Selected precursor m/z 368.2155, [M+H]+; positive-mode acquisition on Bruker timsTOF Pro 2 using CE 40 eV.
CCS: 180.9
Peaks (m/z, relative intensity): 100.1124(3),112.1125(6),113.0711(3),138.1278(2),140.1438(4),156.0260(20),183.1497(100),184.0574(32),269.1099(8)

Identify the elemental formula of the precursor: C19H28F2N3O2+. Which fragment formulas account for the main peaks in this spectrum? 269.1099 C13H15F2N2O2+; 184.0574 C9H8F2NO+; 183.1497 C10H19N2O+; 156.0260 C7H4F2NO+; 140.1438 C9H18N+; 112.1125 C7H14N+. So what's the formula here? C19H27F2N3O2. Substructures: amide, tertiary amine, benzene ring, piperidine, aryl fluoride. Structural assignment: CCN(C(=O)C(=O)NCCCN1CCC(C)CC1)c1ccc(F)c(F)c1.
